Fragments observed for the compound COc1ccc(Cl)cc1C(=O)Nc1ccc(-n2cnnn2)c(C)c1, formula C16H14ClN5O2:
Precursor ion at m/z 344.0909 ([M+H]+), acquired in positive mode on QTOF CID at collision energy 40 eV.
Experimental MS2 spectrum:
Mass,int
329.068,0.04
202.073,0.07
169.005,1.00
153.982,0.09
125.987,0.15
111.000,0.19
77.039,0.04
